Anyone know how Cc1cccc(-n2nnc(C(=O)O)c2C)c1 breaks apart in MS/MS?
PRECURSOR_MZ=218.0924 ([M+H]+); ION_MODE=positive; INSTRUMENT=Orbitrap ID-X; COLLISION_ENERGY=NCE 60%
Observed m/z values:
65.0384 9
77.0383 4 C6H5+
83.0126 4
91.0540 100 C7H7+
95.0491 7
103.0541 5
109.0647 38
115.0542 20
117.0698 4
119.0603 9
129.0573 3
130.0651 8
132.0807 52
142.0651 6
143.0729 31
144.0808 10
